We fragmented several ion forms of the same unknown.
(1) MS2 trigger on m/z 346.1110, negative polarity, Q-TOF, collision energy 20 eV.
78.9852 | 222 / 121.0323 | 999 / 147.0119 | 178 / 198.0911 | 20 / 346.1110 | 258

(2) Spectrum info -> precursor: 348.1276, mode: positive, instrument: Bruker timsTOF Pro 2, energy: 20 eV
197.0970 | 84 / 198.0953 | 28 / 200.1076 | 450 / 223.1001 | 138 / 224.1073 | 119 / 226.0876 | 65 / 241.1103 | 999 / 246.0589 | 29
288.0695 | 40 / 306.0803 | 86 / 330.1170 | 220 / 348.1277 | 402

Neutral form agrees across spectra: 347.1183 from 346.1110 as [M-H]-; 347.1203 from 348.1276 as [M+H]+.
formula	C18H21NO4S
fragments	from the [M+H]+ precursor, 330.1170 C18H20NO3S+; 306.0803 C15H16NO4S+; 241.1103 C15H15NO2+; 224.1073 C15H14NO+; 200.1076 C13H14NO+
smiles	Cc1cccc(Oc2ccc(NC(=O)CS(=O)(=O)C(C)C)cc2)c1
